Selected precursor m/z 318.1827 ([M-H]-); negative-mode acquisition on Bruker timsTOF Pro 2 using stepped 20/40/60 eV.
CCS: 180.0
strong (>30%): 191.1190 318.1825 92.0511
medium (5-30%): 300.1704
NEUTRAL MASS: 319.1896
CANDIDATE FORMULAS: C17H25N3O3 (+1.2 ppm), C17H28ClF2N (+6.7 ppm), C13H21N9O (+9.6 ppm); 16 CHNOPSFCl formulas within 10 ppm
FORMULA: C17H25N3O3
NEUTRAL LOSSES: H2O (water) to 300.1704
RDBE: 7
SMILES: CC(C)CNC(=O)c1ccccc1NC(=O)CN1CCOCC1
